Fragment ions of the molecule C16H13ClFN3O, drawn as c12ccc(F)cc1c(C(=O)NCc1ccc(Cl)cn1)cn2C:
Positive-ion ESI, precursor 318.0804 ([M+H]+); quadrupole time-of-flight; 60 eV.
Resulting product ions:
|MZ|height|annotation|
|-----|-----|-----|
|75.023|9|C6H3+|
|77.039|2|C6H5+|
|95.029|3||
|101.039|54||
|107.029|3||
|121.045|20||
|128.050|30|C9H6N+|
|146.041|19|C9H5FN+|
|148.056|100|C9H7FN+|
|161.028|2||
|176.051|77|C10H7FNO+|
CCS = 172.8
